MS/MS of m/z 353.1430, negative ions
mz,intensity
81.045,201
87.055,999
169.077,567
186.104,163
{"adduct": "[M+HCOO]-", "neutral_mass": "308.1449", "candidate_formulas": "C15H18F2N4O (-0.2 ppm), C8H15F3N10 (+4.8 ppm), C17H21FO4 (+7.8 ppm); 30 CHNOPSFCl formulas within 10 ppm", "formula": "C15H18F2N4O", "fragments": "169.077 C11H9N2-; 87.055 C3H7N2O-; 81.045 C4H5N2-", "groups": "urea, benzene ring, imidazole", "smiles": "CCNC(=O)NC(Cc1nccn1C(F)F)c1ccccc1", "name": "1-{2-[1-(difluoromethyl)-1H-imidazol-2-yl]-1-phenylethyl}-3-ethylurea", "instrument": "Bruker timsTOF Pro 2", "collision_energy": "40 eV", "ccs": "177.6"}
